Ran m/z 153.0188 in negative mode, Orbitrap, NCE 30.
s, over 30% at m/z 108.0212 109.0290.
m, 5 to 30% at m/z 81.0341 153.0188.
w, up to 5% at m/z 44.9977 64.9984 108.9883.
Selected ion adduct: [M-H]-. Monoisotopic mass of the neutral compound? 154.0266. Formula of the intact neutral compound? C7H6O4. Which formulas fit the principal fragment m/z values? 109.0290 C6H5O2-; 108.0212 C6H4O2-; 81.0341 C5H5O-. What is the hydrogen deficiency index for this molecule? 5. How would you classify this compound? Benzoic acids and derivatives. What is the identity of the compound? 2,5-DIHYDROXYBENZOIC ACID. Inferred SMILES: c1c(O)ccc(O)c1C(=O)O. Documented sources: Salvia officinalis, Vitis vinifera, Scrophularia frutescens, Salvia rosmarinus, among others.
